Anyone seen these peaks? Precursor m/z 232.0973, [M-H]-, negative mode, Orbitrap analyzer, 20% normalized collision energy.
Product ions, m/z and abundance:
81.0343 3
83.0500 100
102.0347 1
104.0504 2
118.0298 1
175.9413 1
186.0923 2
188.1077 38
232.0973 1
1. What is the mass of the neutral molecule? 233.1052
2. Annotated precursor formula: C13H14NO3-
3. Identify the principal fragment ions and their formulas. 188.1077 C12H14NO-, 83.0500 C5H7O-
4. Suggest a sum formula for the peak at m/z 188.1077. C12H14NO-
5. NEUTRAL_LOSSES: CO2 (carbon dioxide) to 188.1077
6. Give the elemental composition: C13H15NO3
7. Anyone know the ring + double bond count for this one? 7
8. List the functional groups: carboxylic acid, lactam, benzene ring
9. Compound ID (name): 2-(2-oxopiperidin-1-yl)-2-phenylacetic acid
10. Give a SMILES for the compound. C1(=O)CCCCN1C(C(=O)O)c1ccccc1
